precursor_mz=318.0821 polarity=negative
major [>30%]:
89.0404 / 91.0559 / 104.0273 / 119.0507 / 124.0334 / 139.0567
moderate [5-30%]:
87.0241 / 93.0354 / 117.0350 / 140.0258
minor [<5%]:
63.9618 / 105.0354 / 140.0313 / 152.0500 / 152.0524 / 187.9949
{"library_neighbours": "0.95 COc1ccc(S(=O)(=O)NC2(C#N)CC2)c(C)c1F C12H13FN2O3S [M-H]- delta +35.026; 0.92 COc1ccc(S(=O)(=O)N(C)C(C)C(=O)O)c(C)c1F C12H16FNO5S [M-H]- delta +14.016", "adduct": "[M-H]-", "candidate_formulas": "C13H18FNO5S (+1.3 ppm), C8H13F4N5O4 (-3.1 ppm), C10H17ClF3N3O3 (-5.3 ppm), C12H21Cl2F2NO2 (-7.4 ppm), C14H17N5S2 (-9.9 ppm); 56 CHNOPSFCl formulas within 10 ppm", "formula": "C13H18FNO5S", "fragments": "139.0567 C8H8FO-; 124.0334 C7H5FO-; 119.0507 C8H7O-; 104.0273 C7H4O-; 91.0559 C7H7-", "rdbe": "5", "smiles": "CCCN(CC(=O)O)S(=O)(=O)c1ccc(OC)c(F)c1C", "instrument": "Bruker timsTOF Pro 2", "collision_energy": "60 eV", "ccs": "172.6"}
